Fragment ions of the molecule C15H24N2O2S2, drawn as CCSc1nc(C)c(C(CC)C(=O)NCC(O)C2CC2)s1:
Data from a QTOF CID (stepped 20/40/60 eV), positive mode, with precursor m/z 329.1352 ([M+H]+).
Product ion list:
- dominant [above 30% of base peak]: 172.026 [C7H10NS2+], 329.137 [C15H25N2O2S2+]
- intermediate [5-30%]: 158.010 [C6H8NS2+], 186.041 [C8H12NS2+], 200.057 [C9H14NS2+], 311.126 [C15H23N2OS2+]
- minor [below 5%]: 113.043, 143.994 [C5H6NS2+]
Collision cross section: 184.6
